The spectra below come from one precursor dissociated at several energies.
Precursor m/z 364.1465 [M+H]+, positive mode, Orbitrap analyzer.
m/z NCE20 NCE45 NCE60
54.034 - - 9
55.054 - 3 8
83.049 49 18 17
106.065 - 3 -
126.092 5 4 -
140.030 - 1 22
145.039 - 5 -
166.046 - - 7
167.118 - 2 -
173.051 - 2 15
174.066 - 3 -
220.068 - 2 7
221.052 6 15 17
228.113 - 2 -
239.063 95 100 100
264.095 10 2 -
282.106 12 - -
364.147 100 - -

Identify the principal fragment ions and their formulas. 282.106 C13H14F2N3O2+; 264.095 C13H12F2N3O+; 221.052 C11H7F2N2O+; 173.051 C10H6FN2+; 83.049 C5H7O+. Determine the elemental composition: C18H19F2N3O3. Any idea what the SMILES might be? Cc1cn(-c2c(F)cccc2F)nc1C(=O)N1CCOCC12CCOC2.
